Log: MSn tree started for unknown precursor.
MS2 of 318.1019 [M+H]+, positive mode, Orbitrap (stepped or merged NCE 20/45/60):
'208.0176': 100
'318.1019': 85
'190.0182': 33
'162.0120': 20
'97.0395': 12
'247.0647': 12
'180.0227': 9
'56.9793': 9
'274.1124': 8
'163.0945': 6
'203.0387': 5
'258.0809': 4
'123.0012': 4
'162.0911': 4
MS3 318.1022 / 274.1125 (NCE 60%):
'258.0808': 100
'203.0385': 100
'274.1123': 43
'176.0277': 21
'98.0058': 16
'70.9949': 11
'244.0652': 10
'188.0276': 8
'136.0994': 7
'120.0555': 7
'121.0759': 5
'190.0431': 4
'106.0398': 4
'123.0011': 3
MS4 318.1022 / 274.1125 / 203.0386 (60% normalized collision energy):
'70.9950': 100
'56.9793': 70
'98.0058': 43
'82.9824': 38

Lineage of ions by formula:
C14H16N5O2S+, minus CO2 gives C13H16N5S+, minus C4H9N gives C9H7N4S+
formula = C14H15N5O2S
smiles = CC1CN(C(=O)c2csc(-c3ncccn3)n2)CC(=O)N1C
